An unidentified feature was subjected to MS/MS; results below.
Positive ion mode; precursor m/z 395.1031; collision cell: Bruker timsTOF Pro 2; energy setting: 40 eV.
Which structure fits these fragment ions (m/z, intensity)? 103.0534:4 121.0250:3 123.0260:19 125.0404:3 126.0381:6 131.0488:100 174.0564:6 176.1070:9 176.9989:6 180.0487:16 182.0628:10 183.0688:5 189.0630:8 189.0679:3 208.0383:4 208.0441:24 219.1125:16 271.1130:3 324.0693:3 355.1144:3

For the [M+Na]+ case the neutral comes to 395.1031 - 22.9892 = 372.1139 Da.
Neutral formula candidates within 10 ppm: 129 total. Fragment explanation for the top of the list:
C12H15ClF2N10 +0.3 ppm, 99%
C14H21ClN6O2S +1.0 ppm, 100%
C19H20N2O4S -1.3 ppm, 100%
C12H20N8O2S2 -3.2 ppm, 100%
In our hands C19H20N2O4S and C12H20N8O2S2 covered the product ions equally; we went with C19H20N2O4S (-1.3 ppm, RDBE 11).
Key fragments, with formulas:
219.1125 C12H15N2O2+, loss of C7H5NaO2S
208.0441 C10H10NO2S+, loss of C9H10NNaO2
182.0628 C9H12NOS+, loss of C10H8NNaO3
180.0487 C9H10NOS+, loss of C10H10NNaO3
176.1070 C11H14NO+, loss of C8H6NNaO3S
131.0488 C9H7O+, loss of C10H13N2NaO3S
123.0260 C7H7S+, loss of C12H13N2NaO4
Substructure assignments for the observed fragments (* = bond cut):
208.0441 *C(=O)C1CC(=O)N(C)C1c1cccs1
182.0628 *C1CC(=O)N(C)C1c1cccs1
180.0487 *C1CC(=O)N(C)C1c1cccs1
131.0488 *CCc1ccc(C(*)=O)cc1
The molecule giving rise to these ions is CN1C(=O)CC(C(=O)NCCc2ccc(C(=O)O)cc2)C1c1cccs1 (C19H20N2O4S).
